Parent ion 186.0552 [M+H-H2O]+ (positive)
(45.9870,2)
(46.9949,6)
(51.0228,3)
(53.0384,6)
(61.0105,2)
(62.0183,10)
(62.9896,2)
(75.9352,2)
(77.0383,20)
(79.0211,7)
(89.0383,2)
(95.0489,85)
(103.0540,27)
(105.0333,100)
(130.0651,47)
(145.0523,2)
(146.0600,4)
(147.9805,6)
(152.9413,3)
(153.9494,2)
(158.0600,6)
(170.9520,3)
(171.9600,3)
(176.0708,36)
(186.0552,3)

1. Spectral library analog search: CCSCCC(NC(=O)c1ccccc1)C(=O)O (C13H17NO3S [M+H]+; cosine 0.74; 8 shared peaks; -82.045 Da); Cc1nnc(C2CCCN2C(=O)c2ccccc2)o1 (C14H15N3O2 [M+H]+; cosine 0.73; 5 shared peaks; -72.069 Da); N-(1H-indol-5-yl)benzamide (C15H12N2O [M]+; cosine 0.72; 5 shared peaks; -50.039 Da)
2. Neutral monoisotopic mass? 203.0582
3. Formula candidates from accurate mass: C11H9NO3 (+1.2 ppm), C9H11F2NS (+2.3 ppm), C6H12F3NOS (-3.4 ppm), C8H10FNO4 (-4.4 ppm)
4. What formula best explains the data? C11H9NO3
5. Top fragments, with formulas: 158.0600 C10H8NO+, 146.0600 C9H8NO+, 130.0651 C9H8N+, 77.0383 C6H5+
6. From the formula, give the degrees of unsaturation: 8
7. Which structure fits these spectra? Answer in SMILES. Cc1nc(C(=O)O)c(-c2ccccc2)o1
8. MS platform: Orbitrap ID-X
9. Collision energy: NCE 20/30/60 merged
